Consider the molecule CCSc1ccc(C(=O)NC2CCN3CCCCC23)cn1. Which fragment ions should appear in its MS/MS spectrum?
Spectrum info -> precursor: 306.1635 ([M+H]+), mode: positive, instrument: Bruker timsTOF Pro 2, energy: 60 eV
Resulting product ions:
MAJOR: 96.0810, 110.0063, 138.0013
MODERATE: 77.0385, 82.9949, 94.0656, 104.0497, 105.0576, 122.0968, 124.1125, 166.0327
MINOR: 68.9790, 78.0340, 80.0495, 82.0651, 111.0263, 123.0142, 133.0523, 138.0372
